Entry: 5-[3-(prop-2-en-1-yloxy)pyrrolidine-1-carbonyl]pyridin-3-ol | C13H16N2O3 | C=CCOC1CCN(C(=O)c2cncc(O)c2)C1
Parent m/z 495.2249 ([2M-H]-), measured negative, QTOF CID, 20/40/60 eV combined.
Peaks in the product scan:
strong (>30%): 247.109
medium (5-30%): 189.067 205.062
weak (<5%): 149.035
Collision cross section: 209.7
